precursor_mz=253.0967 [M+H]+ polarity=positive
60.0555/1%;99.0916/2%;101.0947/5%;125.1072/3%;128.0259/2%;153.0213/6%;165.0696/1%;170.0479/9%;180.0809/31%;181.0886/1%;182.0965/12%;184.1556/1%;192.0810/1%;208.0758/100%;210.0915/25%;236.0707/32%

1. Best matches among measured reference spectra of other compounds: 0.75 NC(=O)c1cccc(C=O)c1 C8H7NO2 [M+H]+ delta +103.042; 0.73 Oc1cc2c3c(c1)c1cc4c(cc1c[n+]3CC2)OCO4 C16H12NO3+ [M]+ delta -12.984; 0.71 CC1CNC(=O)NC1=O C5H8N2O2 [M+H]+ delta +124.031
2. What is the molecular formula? C15H12N2O2
3. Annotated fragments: 236.0707 C15H10NO2+; 210.0915 C14H12NO+; 208.0758 C14H10NO+; 182.0965 C13H12N+; 180.0809 C13H10N+
4. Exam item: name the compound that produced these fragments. Oxcarbazepine
5. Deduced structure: NC(=O)N1c2ccccc2CC(=O)c2ccccc21
6. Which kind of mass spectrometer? Orbitrap ID-X
7. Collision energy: NCE 30%
